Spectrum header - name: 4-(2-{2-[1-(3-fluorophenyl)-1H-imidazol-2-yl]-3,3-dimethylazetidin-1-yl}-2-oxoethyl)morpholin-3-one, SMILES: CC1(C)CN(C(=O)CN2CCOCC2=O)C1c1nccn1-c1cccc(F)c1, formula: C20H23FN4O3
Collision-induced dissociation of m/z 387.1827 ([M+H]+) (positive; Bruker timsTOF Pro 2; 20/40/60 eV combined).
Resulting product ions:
strong (>30%): 217.1141 [C13H14FN2+]
medium (5-30%): 86.0601 [C4H8NO+] 109.0452 [C7H6F+] 114.0554 [C5H8NO2+] 136.0560 142.0501 [C6H8NO3+] 387.1835 [C20H24FN4O3+]
Ion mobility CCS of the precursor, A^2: 186.5
